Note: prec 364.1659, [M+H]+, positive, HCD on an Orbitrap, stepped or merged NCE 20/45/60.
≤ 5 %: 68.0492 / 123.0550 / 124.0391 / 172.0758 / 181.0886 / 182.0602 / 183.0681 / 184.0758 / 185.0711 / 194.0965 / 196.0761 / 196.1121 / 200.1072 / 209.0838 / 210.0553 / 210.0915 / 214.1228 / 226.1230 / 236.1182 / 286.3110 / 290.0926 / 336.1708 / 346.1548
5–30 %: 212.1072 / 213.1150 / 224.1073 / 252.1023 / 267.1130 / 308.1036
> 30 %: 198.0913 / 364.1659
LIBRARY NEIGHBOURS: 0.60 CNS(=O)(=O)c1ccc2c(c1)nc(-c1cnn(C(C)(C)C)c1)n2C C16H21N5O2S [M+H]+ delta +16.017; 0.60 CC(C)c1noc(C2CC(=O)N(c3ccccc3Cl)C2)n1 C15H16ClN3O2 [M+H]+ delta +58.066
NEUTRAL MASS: 363.1583
FORMULA: C21H21N3O3
FRAGMENTS: 308.1036 C17H14N3O3+, 267.1130 C16H15N2O2+, 252.1023 C16H14NO2+, 224.1073 C15H14NO+, 213.1150 C14H15NO+, 212.1072 C14H14NO+, 198.0913 C13H12NO+, 183.0681 C12H9NO+
CLASS: Organoheterocyclic compounds > Piperazinoazepines
GROUPS: lactam; ketone; aniline nitrogen; benzene ring; piperazine
SMILES: CC1(C)C=CN2C(=O)C3=CCCN3C(=O)C2CC12Nc1ccccc1C2=O
NAME: Austamide
MAIN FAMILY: Trichocomaceae
